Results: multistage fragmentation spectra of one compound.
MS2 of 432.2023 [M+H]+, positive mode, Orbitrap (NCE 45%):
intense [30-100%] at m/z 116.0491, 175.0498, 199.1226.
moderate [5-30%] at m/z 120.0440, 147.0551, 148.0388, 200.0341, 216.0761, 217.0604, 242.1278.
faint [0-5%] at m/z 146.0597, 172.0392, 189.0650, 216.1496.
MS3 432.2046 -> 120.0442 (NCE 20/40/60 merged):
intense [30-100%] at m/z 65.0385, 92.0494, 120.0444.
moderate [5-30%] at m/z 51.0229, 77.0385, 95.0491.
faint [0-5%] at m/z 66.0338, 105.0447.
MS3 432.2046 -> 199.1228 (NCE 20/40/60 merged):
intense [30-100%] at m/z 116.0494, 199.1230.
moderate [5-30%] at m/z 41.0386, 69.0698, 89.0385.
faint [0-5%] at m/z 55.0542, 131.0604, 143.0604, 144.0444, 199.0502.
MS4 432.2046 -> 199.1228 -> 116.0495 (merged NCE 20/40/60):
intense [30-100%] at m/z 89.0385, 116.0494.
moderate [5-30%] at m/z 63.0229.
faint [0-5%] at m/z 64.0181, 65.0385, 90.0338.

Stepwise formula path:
C24H26N5O3+ -(C17H20N4O2)-> C7H6NO+
C24H26N5O3+ -(C11H11N3O3)-> C13H15N2+ -(C5H9N)-> C8H6N+
{"formula": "C24H25N5O3", "smiles": "N1C(=O)c2ccccc2NC(=O)C1CC(=O)NC1CCN(Cc2ccc(C#N)cc2)CC1"}
